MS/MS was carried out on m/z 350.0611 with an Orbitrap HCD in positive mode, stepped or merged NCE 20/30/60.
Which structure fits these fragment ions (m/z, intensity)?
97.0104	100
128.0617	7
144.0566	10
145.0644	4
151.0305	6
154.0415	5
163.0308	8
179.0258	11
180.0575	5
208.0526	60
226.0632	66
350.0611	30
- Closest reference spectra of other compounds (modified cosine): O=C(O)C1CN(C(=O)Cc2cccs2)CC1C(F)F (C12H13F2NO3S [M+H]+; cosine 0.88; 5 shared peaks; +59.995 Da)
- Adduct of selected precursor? [M+H]+
- Based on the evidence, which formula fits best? C17H16ClNO3S
- Present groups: carboxylic acid, amide, benzene ring, pyrrolidine, thiophene, aryl chloride
- Elucidated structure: O=C(O)C1CN(C(=O)Cc2ccsc2)CC1c1ccc(Cl)cc1
- What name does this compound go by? (3S,4R)-4-(4-chlorophenyl)-1-[2-(thiophen-3-yl)acetyl]pyrrolidine-3-carboxylic acid
